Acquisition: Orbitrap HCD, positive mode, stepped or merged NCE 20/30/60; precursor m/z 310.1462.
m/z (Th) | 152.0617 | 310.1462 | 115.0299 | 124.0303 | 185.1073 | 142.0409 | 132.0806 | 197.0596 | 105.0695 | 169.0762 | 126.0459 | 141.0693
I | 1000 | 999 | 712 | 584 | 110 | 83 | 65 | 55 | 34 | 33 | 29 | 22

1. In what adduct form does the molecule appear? [M+H]+
2. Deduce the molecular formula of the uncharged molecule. C17H16FN5
3. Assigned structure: Fc1cnc(N2CC(n3c(C4CC4)nc4ccccc43)C2)nc1
